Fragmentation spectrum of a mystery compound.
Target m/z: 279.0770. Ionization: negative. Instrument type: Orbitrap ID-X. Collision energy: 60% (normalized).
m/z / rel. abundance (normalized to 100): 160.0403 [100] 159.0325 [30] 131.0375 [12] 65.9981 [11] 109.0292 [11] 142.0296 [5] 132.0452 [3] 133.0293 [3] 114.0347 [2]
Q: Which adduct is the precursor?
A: [M-H]-
Q: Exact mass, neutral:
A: 280.0848
Q: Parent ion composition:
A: C16H11N2O3-
Q: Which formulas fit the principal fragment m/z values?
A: 160.0403 C9H6NO2-; 159.0325 C9H5NO2-; 131.0375 C8H5NO-
Q: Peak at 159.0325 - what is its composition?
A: C9H5NO2-
Q: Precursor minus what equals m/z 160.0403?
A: C7H5NO
Q: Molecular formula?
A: C16H12N2O3
Q: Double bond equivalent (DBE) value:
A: 12
Q: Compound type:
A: Hydroxycinnamic acids and derivatives
Q: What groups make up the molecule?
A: amide, phenol, nitrile, benzene ring
Q: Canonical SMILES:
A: c1ccccc1NC(=O)C(C#N)=Cc1ccc(O)c(O)c1
